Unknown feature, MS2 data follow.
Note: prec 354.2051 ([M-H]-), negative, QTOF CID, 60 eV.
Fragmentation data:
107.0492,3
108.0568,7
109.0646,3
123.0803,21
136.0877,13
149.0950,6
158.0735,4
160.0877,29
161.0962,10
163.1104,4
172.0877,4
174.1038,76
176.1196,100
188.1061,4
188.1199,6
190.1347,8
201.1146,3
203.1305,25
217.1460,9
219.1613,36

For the [M-H]- case the neutral comes to 354.2051 + 1.0073 = 355.2124 Da.
Got 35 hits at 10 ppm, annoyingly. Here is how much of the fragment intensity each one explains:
C18H25N7O +0.9 ppm, 100%
C15H26FN7O2 -2.3 ppm, 100%
C16H30N5O2P -3.8 ppm, 100%
C15H29N7OS -8.6 ppm, 100%
Tied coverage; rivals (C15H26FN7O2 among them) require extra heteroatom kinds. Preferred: C18H25N7O, +0.9 ppm, RDBE 10.
Product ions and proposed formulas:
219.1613 C12H19N4-, loss of C6H5N3O
203.1305 C11H15N4-, loss of C7H9N3O
176.1196 C10H14N3-, loss of C8H10N4O
174.1038 C10H12N3-, loss of C8H12N4O
160.0877 C9H10N3-, loss of C9H14N4O
136.0877 C7H10N3-, loss of C11H14N4O
123.0803 C8H11O-, loss of C10H13N7
The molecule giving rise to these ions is CNc1cnc(C(=O)N2CC(c3nc(C(C)C)n[nH]3)C(C3CC3)C2)cn1 (C18H25N7O).
